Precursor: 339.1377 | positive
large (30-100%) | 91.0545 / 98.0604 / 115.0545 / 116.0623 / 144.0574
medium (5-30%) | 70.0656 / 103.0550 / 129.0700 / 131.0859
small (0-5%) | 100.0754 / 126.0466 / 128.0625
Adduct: [M+H]+
Neutral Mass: 338.1300
Candidate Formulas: C16H22N2O4S (+1.2 ppm), C9H16F6N6O (+4.3 ppm), C14H25ClFN2O2P (-6.5 ppm), C12H24ClN4O3P (+8.8 ppm), C13H26N2O4S2 (-8.8 ppm); 65 CHNOPSFCl formulas within 10 ppm
Formula: C16H22N2O4S
Diagnostic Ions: 91.0545 = benzyl/tropylium
Smiles: CC1OCCN(S(=O)(=O)c2ccc3c(c2)CCCC3)C1C(N)=O
Instrument: Bruker timsTOF Pro 2
Collision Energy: 60 eV
Ccs: 176.0
